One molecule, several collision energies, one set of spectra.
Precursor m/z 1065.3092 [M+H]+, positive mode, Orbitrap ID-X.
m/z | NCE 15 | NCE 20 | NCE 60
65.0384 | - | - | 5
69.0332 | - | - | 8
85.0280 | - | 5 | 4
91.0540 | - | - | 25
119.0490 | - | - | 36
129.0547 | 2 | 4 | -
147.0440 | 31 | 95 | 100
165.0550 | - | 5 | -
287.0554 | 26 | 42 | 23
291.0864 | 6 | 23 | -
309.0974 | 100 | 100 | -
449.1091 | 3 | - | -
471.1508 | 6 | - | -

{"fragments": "147.0440 C9H7O2+; 119.0490 C8H7O+; 91.0540 C7H7+", "formula": "C48H56O27", "np_class": "Shikimates and Phenylpropanoids; Flavonoids", "smiles": "CC1OC(OC2C(Oc3c(-c4ccc(O)cc4)oc4cc(OC5OC(CO)C(O)C(OC6OC(CO)C(O)C(O)C6O)C5OC(=O)C=Cc5ccc(O)cc5)cc(O)c4c3=O)OC(CO)C(O)C2O)C(O)C(O)C1O"}
